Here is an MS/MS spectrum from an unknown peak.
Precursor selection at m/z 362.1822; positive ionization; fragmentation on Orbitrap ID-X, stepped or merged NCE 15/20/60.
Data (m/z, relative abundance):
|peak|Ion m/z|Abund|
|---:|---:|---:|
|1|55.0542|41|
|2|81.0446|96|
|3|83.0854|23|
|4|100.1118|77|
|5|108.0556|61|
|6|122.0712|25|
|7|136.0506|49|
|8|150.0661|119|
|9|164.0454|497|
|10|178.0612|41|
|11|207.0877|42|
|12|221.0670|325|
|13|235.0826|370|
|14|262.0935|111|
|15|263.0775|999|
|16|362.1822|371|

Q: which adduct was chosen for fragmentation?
[M+H]+
neutral_monoisotopic_mass:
361.1750
Which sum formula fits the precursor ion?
C17H24N5O4+
Fragment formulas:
263.0775 C11H11N4O4+; 235.0826 C10H11N4O3+; 221.0670 C9H9N4O3+
Identify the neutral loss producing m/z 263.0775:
C6H13N
Provide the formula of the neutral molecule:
C17H23N5O4
Write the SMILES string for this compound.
Cn1c(=O)c2nc(CCC(=O)NC3CCCCC3)c(=O)[nH]c2n(C)c1=O
